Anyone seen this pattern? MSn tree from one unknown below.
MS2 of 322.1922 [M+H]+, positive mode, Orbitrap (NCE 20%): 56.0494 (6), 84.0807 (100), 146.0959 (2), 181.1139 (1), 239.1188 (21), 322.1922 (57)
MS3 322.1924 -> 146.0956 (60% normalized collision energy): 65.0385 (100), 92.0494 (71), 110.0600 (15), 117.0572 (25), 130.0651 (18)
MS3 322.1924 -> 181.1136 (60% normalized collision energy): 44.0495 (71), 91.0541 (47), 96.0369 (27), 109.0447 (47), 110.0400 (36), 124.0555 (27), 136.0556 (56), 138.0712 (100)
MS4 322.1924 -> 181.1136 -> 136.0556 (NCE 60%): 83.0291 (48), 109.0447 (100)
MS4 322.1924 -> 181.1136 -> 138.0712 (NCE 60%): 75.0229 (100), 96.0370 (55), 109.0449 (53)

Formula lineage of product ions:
C17H25FN3O2+ -(C7H13FN2O2)-> C10H12N+
C17H25FN3O2+ -(C7H11NO2)-> C10H14FN2+ -(C2H7N)-> C8H7FN+
C17H25FN3O2+ -(C7H11NO2)-> C10H14FN2+ -(C2H5N)-> C8H9FN+
Question: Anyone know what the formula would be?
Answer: C17H24FN3O2
Question: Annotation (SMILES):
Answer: O=C(COC1CCNCC1)N1CCN(c2ccc(F)cc2)CC1
